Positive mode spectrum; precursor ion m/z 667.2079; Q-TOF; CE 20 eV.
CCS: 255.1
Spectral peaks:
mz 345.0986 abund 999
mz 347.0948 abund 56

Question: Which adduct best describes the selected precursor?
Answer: [2M+Na]+
Question: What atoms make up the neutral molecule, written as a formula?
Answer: C14H18N4O3S
Question: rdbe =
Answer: 8
